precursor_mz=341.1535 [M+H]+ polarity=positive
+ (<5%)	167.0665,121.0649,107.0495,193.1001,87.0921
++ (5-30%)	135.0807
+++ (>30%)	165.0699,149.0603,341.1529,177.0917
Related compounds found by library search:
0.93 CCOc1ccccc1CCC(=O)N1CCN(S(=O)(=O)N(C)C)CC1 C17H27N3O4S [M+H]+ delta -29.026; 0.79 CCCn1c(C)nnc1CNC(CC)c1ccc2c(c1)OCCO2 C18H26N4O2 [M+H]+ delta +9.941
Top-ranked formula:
C16H24N2O4S
Functional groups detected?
amide; sulfonamide; benzene ring; piperazine
Best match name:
3-(2-ethoxyphenyl)-1-(4-methanesulfonylpiperazin-1-yl)propan-1-one
Structure, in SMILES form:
CCOc1ccccc1CCC(=O)N1CCN(S(C)(=O)=O)CC1
Which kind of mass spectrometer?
Bruker timsTOF Pro 2
Energy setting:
20 eV
CCS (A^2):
176.3
